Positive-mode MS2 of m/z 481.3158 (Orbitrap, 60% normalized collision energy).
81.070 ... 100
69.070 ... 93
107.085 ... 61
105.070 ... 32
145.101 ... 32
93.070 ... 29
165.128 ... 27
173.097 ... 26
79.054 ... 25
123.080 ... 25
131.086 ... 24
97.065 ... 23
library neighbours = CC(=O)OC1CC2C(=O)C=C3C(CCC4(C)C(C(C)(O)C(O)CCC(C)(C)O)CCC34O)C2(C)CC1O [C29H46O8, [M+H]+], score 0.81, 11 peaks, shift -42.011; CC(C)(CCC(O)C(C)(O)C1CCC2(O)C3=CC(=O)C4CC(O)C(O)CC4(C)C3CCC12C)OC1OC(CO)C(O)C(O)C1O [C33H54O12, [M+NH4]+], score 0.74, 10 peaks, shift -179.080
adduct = [M+H]+
candidate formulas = C27H44O7 (-0.4 ppm), C25H44ClF3N2O (-1.9 ppm), C22H46FN4O2PS (+4.6 ppm); 42 CHNOPSFCl formulas within 5 ppm
formula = C27H44O7
diagnostic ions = 69.070 = prenyl cation
class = Steroids and steroid derivatives / Bile acids, alcohols and derivatives
np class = Terpenoids; Steroids
smiles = CC(C)(O)CCC(O)C(C)(O)C1CCC2(O)C3=CC(=O)C4CC(O)C(O)CC4(C)C3CCC12C
name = 20-HYDROXYECDYSONE
reported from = Rhaponticum carthamoides, Ajuga reptans, among others
